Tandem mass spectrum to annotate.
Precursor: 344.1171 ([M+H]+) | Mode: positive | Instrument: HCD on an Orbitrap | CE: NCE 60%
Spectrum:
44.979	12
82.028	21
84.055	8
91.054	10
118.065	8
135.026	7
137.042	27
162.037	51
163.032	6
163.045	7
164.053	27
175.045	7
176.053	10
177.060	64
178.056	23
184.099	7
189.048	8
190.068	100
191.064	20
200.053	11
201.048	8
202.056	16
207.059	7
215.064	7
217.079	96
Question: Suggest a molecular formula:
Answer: C16H17N5O2S
Question: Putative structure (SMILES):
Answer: Cc1ccc(C)c2sc(N3CC(OC(=O)c4cn(C)nn4)C3)nc12
